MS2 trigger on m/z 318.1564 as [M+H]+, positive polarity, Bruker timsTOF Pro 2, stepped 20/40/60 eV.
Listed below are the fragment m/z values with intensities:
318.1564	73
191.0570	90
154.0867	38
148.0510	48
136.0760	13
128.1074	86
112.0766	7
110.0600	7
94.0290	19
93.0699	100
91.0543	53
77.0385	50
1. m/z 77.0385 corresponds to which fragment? C6H5+
2. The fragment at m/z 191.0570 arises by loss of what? C7H13NO
3. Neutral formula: C15H19N5O3
4. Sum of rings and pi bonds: 9
5. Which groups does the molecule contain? alcohol; urea; piperidine; pyrrolidine; furan
6. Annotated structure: O=C(NCc1nc(-c2ccco2)n[nH]1)N1C2CCC1CC(O)C2
